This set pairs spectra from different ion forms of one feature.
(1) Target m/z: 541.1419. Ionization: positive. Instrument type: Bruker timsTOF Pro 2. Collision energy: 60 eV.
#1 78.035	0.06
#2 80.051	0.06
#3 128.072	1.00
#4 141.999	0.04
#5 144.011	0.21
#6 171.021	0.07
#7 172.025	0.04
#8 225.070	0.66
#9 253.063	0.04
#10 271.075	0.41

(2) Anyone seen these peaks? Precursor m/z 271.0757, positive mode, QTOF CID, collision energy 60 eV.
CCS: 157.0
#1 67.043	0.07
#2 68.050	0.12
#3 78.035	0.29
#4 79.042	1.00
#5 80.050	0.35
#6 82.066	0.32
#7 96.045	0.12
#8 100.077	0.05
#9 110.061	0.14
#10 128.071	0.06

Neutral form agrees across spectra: 270.0673 from 541.1419 as [2M+H]+; 270.0684 from 271.0757 as [M+H]+.
1. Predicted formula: C11H14N2O4S
2. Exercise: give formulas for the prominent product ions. from the [2M+H]+ precursor, 253.063 C11H13N2O3S+, 171.021 C6H7N2O2S+, 144.011 C5H6NO2S+, 128.072 C6H10NO2+, 78.035 C5H4N+
3. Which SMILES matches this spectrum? c1ccc(S(=O)(=O)N2CCCC(C(=O)O)C2)cn1
